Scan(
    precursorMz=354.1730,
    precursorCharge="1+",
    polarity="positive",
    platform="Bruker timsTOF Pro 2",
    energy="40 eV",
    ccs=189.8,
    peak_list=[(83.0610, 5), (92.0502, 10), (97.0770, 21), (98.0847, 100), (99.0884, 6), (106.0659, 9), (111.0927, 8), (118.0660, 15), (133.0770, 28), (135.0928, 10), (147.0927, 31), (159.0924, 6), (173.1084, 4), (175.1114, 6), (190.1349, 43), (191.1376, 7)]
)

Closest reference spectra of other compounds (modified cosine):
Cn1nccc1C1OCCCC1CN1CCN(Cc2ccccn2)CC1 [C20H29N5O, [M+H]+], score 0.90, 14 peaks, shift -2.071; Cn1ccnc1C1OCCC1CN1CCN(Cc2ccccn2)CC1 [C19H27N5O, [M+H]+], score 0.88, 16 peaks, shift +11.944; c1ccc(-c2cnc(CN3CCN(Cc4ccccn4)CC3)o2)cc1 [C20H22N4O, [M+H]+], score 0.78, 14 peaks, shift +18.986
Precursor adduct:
[M+H]+
Neutral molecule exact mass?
353.1652
From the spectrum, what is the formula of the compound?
C19H20FN5O
Assign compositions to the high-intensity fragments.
111.0927 C6H11N2+, 98.0847 C5H10N2+, 97.0770 C5H9N2+, 83.0610 C4H7N2+
Compound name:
1-{[3-(4-fluorophenyl)-1,2,4-oxadiazol-5-yl]methyl}-4-[(pyridin-2-yl)methyl]piperazine
Inferred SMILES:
C(c1nc(-c2ccc(F)cc2)no1)N1CCN(Cc2ccccn2)CC1
